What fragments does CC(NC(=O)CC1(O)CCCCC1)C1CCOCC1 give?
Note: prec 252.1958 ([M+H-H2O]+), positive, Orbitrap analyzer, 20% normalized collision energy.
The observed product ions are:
mz = 95.0850; intensity = 0.519
mz = 97.1007; intensity = 0.360
mz = 113.0956; intensity = 0.816
mz = 130.1222; intensity = 0.833
mz = 140.1066; intensity = 0.115
mz = 156.1014; intensity = 0.124
mz = 252.1957; intensity = 1.000
